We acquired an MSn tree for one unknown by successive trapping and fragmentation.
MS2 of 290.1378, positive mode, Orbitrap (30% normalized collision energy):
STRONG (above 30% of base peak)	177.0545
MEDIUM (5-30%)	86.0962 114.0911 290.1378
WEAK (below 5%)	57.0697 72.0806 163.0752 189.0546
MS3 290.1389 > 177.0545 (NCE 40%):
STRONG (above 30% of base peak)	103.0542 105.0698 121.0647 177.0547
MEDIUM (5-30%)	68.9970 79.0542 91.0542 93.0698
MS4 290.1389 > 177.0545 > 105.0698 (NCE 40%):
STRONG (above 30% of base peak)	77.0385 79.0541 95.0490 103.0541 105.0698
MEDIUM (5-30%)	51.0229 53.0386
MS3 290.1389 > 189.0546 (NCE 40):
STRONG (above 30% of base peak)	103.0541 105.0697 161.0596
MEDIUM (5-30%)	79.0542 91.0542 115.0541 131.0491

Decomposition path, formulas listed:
C16H20NO4+ -(C6H11NO)-> C10H9O3+
C16H20NO4+ -(C5H11NO)-> C11H9O3+
Question: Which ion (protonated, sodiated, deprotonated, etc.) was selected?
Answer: [M+H]+
Question: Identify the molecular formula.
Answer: C16H19NO4
Question: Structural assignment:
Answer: Cc1cc(=O)oc2cc(OCC(=O)NCC(C)C)ccc12
